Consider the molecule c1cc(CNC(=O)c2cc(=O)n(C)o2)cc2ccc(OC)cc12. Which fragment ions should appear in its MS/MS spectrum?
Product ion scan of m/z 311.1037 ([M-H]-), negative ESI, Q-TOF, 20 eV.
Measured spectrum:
mz,intensity,formula
98.0248,35,C4H4NO2-
157.0628,6,C6H9N2O3-
181.0512,7,
196.0531,35,C13H8O2-
210.0924,22,
212.0704,35,C13H10NO2-
296.0831,77,C16H12N2O4-
311.1044,100,C17H15N2O4-
